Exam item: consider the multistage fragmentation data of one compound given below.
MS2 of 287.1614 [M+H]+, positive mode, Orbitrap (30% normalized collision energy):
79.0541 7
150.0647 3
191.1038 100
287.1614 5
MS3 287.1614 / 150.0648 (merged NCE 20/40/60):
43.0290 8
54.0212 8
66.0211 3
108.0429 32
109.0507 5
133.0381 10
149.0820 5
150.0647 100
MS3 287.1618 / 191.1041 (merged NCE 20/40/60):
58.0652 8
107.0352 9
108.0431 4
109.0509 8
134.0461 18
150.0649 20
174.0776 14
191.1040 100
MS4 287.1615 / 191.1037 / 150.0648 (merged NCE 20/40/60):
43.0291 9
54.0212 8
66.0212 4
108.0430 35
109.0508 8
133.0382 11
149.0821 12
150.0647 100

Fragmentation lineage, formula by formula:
C14H19N6O+, minus C9H13O gives C5H6N6+
C14H19N6O+, minus C6H8O gives C8H11N6+, minus C3H5 gives C5H6N6+
Formula	C14H18N6O
Smiles	Nc1nc(NC2CC2)c2ncn(C3C=CC(CO)C3)c2n1
Name	abacavir
